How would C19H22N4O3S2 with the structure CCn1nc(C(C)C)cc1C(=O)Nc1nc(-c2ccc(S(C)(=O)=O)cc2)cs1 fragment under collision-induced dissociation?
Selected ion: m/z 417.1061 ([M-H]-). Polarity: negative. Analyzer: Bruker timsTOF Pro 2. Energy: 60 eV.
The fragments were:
- +++ over 30%: 338.120 205.109 109.077
- ++ 5 to 30%: 252.003 210.989 189.078 189.012 177.078
